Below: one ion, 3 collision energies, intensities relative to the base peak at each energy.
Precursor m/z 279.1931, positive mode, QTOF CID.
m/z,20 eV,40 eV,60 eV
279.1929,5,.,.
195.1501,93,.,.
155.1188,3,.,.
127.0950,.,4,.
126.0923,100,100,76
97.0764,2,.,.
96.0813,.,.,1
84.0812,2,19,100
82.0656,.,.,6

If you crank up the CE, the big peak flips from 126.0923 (C7H12NO+) to 84.0812 (C5H10N+).
1. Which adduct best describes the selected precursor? [M+H]+
2. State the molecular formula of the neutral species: C13H22N6O
3. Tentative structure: CC(=O)N(CC1CCCN1Cc1nnnn1C)C1CC1
4. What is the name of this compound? N-cyclopropyl-N-({1-[(1-methyl-1H-1,2,3,4-tetrazol-5-yl)methyl]pyrrolidin-2-yl}methyl)acetamide
